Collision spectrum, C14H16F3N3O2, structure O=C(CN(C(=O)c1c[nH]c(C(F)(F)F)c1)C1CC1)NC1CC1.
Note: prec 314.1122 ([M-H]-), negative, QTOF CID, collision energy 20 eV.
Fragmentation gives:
#mz | Rel. Int. | ion
114.0563 | 23 | 
179.0828 | 139 | C9H11N2O2-
191.0627 | 90 | C10H8FN2O-
211.0690 | 55 | C10H9F2N2O-
214.0622 | 35 | 
254.0931 | 30 | C14H12N3O2-
274.0996 | 443 | C14H13FN3O2-
294.1060 | 265 | C14H14F2N3O2-
314.1123 | 999 | C14H15F3N3O2-
CCS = 170.0
